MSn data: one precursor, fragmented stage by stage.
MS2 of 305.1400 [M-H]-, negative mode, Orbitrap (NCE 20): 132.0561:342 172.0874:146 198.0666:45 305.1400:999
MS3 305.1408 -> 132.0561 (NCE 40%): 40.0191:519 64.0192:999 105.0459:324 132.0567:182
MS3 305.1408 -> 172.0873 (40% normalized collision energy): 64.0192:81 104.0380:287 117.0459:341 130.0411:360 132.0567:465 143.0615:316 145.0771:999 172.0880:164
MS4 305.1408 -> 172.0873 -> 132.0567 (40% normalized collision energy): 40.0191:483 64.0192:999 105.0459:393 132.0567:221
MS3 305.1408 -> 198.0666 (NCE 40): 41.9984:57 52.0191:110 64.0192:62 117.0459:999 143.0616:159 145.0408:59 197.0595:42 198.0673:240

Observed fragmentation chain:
C18H17N4O- -(C11H11NO)-> C7H6N3-
C18H17N4O- -(C8H7NO)-> C10H10N3- -(C3H4)-> C7H6N3-
C18H17N4O- -(C7H9N)-> C11H8N3O-
FORMULA	C18H18N4O
SMILES	Cc1cc(NC2CCC(=O)NC2c2ccccc2)ncc1C#N
